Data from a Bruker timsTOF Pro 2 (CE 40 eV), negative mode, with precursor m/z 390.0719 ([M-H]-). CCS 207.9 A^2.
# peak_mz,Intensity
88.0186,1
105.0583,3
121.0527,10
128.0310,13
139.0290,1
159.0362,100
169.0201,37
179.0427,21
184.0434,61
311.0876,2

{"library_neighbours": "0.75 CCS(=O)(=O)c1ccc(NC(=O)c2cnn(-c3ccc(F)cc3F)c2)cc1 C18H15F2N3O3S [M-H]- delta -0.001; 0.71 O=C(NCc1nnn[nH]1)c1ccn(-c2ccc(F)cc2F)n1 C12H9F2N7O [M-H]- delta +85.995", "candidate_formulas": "C18H15F2N3O3S (-2.7 ppm), C16H14F5N3OS (+3.6 ppm), C15H13N5O8 (+7.1 ppm), C10H11F6N7O3 (-9.2 ppm); 176 CHNOPSFCl formulas within 10 ppm", "formula": "C18H15F2N3O3S", "fragments": "184.0434 C8H10NO2S-, 179.0427 C9H5F2N2-, 169.0201 C10H2FN2-, 159.0362 C9H4FN2-, 105.0583 C7H7N-", "smiles": "Cc1cc(S(C)(=O)=O)ccc1NC(=O)c1cnn(-c2ccc(F)cc2F)c1"}
